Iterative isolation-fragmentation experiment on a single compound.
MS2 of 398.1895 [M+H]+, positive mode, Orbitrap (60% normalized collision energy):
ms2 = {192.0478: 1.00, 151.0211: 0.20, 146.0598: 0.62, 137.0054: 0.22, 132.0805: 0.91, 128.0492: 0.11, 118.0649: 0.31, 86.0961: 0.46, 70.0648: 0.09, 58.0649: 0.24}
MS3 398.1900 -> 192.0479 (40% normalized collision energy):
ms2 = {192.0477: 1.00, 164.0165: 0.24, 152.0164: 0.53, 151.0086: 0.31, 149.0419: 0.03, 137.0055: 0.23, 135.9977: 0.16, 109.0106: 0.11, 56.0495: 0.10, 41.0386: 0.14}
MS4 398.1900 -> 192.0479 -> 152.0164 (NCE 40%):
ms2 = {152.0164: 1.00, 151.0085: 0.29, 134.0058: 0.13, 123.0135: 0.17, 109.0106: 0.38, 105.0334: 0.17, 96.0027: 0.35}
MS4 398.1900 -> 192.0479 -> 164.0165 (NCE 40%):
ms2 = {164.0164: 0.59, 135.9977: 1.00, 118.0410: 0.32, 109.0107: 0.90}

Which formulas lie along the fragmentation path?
C22H28N3O2S+ -(C12H18N2O)-> C10H10NOS+ -(C3H4)-> C7H6NOS+
C22H28N3O2S+ -(C12H18N2O)-> C10H10NOS+ -(C2H4)-> C8H6NOS+
Which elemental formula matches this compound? C22H27N3O2S
Compound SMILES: CCNC(C)CNC(=O)c1ccccc1SCC(=O)N1CCc2ccccc21
